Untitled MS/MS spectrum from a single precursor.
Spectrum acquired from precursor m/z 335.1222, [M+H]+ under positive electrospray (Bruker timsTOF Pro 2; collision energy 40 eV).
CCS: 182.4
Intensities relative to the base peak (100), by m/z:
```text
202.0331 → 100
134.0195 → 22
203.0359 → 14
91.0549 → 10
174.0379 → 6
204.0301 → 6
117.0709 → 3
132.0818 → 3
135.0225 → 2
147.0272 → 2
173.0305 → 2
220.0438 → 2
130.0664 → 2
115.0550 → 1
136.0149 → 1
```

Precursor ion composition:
C20H19N2OS+
Fragmentation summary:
202.0331 C11H8NOS+, 174.0379 C10H8NS+, 117.0709 C9H9+, 91.0549 C7H7+
Which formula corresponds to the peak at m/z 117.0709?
C9H9+
Elemental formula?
C20H18N2OS
Count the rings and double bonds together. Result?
13
Key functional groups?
amide, benzene ring, thiazole
Identify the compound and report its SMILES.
O=C(c1csc(Cc2ccccc2)n1)N1CCc2ccccc2C1
